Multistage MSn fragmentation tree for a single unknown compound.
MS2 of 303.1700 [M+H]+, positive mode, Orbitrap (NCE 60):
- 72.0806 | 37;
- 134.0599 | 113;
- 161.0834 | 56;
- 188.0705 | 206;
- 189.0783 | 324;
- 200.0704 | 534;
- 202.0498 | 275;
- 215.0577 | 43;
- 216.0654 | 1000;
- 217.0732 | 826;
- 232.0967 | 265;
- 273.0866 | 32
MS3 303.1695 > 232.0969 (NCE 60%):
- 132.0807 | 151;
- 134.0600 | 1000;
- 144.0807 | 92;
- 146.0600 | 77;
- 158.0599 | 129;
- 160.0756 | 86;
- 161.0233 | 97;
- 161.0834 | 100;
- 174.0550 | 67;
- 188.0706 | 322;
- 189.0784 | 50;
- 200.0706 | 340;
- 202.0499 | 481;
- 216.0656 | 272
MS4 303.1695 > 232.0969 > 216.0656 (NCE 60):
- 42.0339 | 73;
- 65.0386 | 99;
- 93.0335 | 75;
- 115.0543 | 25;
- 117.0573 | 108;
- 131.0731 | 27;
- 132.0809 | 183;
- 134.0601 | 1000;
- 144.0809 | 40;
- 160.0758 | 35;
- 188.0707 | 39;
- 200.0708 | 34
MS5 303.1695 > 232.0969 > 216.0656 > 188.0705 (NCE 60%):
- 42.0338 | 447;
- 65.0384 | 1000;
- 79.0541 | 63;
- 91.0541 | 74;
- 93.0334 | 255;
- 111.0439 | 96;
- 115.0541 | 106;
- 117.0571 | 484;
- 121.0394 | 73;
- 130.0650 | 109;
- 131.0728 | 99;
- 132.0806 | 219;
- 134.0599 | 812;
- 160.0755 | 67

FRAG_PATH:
C17H23N2O3+ -(C4H9N)-> C13H14NO3+ -(CH4)-> C12H10NO3+ -(CO)-> C11H10NO2+
formula: C17H22N2O3
smiles: c1(OC)ccc(OC)c2c(=O)c(CN3CCCC3)c(C)[nH]c12
name: 5,8-dimethoxy-2-methyl-3-(1-pyrrolidinylmethyl)-4-quinolinol
